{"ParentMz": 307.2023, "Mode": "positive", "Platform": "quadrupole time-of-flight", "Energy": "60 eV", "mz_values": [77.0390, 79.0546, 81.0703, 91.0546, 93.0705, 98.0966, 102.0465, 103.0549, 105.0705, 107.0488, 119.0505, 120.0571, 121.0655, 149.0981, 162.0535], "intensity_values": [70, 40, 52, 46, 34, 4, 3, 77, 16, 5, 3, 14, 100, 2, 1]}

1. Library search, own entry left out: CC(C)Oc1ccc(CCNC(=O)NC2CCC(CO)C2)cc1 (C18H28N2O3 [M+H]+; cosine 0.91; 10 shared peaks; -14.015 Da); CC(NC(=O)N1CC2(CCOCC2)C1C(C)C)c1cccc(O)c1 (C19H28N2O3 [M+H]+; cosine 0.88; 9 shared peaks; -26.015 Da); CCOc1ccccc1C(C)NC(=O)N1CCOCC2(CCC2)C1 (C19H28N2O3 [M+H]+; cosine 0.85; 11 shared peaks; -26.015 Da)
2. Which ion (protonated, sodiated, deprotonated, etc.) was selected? [M+H]+
3. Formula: C17H26N2O3
4. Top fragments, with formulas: 121.0655 C8H9O+, 103.0549 C8H7+, 77.0390 C6H5+
5. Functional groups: alcohol, urea, benzene ring
6. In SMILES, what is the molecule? CCOc1ccccc1CCNC(=O)NC1(CO)CCCC1
7. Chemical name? 1-[2-(2-ethoxyphenyl)ethyl]-3-[1-(hydroxymethyl)cyclopentyl]urea
